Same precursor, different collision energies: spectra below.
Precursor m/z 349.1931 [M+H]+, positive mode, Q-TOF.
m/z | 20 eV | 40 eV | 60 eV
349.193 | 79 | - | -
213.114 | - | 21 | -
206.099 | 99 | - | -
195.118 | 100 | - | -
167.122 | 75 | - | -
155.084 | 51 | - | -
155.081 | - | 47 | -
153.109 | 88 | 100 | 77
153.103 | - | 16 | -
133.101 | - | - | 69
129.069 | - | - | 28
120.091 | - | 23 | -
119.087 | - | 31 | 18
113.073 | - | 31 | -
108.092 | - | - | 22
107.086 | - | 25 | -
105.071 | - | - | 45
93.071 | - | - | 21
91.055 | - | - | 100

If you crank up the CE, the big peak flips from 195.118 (C12H16FO+) to 91.055 (C7H7+).
{"fragments": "213.114 C14H15NO+, 206.099 C12H13FNO+, 195.118 C12H16FO+, 167.122 C11H16F+, 155.084 C12H11+, 155.081 C7H11N2O2+, 153.109 C10H14F+, 133.101 C10H13+", "formula": "C19H25FN2O3", "smiles": "O=C1CC(N(C(=O)CC23CC4CC(CC(F)(C4)C2)C3)C2CC2)C(=O)N1"}
